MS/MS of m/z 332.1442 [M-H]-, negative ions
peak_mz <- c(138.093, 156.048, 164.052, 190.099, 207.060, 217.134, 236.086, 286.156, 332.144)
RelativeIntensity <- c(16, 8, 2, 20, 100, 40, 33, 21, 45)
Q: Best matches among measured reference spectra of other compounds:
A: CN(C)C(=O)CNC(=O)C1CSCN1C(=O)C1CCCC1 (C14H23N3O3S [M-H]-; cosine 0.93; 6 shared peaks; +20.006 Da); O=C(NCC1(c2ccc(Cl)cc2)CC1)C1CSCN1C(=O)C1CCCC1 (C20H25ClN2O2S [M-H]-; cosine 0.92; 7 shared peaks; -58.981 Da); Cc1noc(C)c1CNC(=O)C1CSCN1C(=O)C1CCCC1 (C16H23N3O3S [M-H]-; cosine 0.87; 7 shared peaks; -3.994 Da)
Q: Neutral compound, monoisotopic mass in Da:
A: 333.1511
Q: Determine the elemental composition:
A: C17H23N3O2S
Q: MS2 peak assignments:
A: 286.156 C16H20N3O2-; 236.086 C11H14N3OS-; 207.060 C10H11N2OS-; 190.099 C10H12N3O-; 156.048 C7H10NOS-; 138.093 C8H12NO-
Q: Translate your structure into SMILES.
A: Cc1ccc(CNC(=O)C2CSCN2C(=O)C2CCCC2)cn1
Q: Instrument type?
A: Bruker timsTOF Pro 2
Q: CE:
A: 20 eV
Q: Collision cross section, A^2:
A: 182.0
